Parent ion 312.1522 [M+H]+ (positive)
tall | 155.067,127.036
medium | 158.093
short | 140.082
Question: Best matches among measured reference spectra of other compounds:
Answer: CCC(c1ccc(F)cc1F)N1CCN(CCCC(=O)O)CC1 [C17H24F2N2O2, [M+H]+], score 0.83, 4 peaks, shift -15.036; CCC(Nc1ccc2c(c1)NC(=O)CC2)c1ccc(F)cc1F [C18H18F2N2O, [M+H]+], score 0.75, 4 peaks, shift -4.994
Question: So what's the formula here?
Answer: C15H19F2N3O2
Question: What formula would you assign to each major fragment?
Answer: 158.093 C6H12N3O2+, 155.067 C9H9F2+, 127.036 C7H5F2+
Question: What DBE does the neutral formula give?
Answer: 7
Question: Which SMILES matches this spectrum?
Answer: CCC(NCc1noc(CCOC)n1)c1ccc(F)cc1F
Question: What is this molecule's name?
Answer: [1-(2,4-difluorophenyl)propyl]({[5-(2-methoxyethyl)-1,2,4-oxadiazol-3-yl]methyl})amine
Question: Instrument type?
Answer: Bruker timsTOF Pro 2
Question: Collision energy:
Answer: 20 eV
Question: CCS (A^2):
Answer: 172.1
